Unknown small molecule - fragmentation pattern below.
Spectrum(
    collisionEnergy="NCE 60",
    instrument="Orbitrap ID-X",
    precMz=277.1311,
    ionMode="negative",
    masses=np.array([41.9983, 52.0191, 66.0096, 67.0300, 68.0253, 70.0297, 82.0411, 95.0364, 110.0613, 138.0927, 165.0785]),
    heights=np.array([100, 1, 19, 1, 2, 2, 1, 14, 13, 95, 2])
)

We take [M-H]-, so the intact neutral weighs 277.1311 + 1.0073 = 278.1384 Da.
We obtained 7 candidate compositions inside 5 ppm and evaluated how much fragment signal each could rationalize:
C13H18N4O3 +1.7 ppm, 100%
C10H19FN4O4 -2.4 ppm, 99%
C11H23N2O4P -4.2 ppm, 85%
C8H19ClN8O +4.8 ppm, 99%
C12H23ClN2O3 -4.8 ppm, 85%
Since C13H18N4O3 explains more fragment intensity than any rival, it was chosen (+1.7 ppm, RDBE 7).
Here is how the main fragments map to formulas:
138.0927 C8H12NO-, loss of C5H5N3O2
110.0613 C6H8NO-, loss of C7H9N3O2
95.0364 C3H3N4-, loss of C10H14O3
66.0096 C2N3-, loss of C11H17NO3
41.9983 CNO-, loss of C12H17N3O2; cyanate
Annotation: Cn1ncc(CNC(=O)C2(C(=O)O)CC3(CCC3)C2)n1, C13H18N4O3
